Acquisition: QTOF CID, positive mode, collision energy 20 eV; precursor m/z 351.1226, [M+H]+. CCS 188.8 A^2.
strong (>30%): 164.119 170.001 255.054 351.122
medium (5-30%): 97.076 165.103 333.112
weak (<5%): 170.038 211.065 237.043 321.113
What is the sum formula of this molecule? C16H19ClN4O3
Structure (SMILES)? COc1ncc(C(=O)NC2CCOC2c2cnn(C)c2C)cc1Cl
